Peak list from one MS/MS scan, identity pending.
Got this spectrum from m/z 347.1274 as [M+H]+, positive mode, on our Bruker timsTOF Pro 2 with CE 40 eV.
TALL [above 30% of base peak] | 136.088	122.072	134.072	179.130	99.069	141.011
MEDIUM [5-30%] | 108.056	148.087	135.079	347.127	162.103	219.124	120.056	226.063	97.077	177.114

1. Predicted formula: C17H19ClN4O2
2. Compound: 2-(3-chlorophenoxy)-1-[4-(pyridazin-3-yl)-1,4-diazepan-1-yl]ethan-1-one
3. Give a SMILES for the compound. N1(C(=O)COc2cccc(Cl)c2)CCCN(c2cccnn2)CC1
